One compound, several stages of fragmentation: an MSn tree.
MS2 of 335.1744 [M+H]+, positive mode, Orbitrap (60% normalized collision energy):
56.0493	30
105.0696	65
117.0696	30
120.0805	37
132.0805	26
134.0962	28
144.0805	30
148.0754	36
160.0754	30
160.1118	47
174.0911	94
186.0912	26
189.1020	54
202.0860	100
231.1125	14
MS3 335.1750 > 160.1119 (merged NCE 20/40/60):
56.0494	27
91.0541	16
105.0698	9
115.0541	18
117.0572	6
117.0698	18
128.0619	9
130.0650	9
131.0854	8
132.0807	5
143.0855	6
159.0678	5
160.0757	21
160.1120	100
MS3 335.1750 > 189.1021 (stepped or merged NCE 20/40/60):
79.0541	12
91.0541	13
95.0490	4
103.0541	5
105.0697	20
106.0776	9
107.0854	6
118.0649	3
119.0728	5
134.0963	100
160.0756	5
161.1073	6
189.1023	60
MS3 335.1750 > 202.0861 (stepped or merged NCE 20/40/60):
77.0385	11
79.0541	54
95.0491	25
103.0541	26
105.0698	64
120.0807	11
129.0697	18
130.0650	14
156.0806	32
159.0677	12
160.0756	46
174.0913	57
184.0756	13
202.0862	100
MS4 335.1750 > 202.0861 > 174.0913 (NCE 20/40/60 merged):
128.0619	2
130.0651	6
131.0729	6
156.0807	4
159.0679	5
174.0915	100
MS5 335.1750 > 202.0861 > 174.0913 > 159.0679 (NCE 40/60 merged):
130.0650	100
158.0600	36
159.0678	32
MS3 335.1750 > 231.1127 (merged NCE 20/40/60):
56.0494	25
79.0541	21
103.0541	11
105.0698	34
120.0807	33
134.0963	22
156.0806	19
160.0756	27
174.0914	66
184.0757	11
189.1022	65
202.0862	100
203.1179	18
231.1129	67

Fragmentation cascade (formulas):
C21H23N2O2+ -(C10H9NO2)-> C11H14N+
C21H23N2O2+ -(C10H10O)-> C11H13N2O+
C21H23N2O2+ -(C9H11N)-> C12H12NO2+ -(CO)-> C11H12NO+ -(CH3)-> C10H9NO+
C21H23N2O2+ -(C8H8)-> C13H15N2O2+
Top-ranked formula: C21H22N2O2. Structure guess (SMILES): Cc1ccc(N2C(=O)CC(N3CCc4ccccc4C3)C2=O)cc1C.
